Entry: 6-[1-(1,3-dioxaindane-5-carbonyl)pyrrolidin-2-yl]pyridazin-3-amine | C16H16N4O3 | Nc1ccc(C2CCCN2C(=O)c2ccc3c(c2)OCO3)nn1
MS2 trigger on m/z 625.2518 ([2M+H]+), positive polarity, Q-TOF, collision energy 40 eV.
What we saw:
148.0870 <20> | 313.1293 <100>
Ion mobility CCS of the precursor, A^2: 263.3
